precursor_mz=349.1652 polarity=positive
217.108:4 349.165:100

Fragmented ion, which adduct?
[M+H]+
Candidate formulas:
C12H24N6O4S (-0.1 ppm), C20H20N4O2 (-2.0 ppm), C13H25F4N2O2P (-3.0 ppm), C13H25FN6S2 (+3.8 ppm); 32 CHNOPSFCl formulas within 5 ppm
Give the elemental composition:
C20H20N4O2
What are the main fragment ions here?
217.108 C11H13N4O+
Inferred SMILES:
Cc1ccccc1CC(=O)N1CCC(c2nc(-c3ccncc3)no2)C1
What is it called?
2-(2-METHYLPHENYL)-1-{3-[3-(PYRIDIN-4-YL)-1,2,4-OXADIAZOL-5-YL]PYRROLIDIN-1-YL}ETHAN-1-ONE
Which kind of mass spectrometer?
Orbitrap ID-X
Which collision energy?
NCE 20%
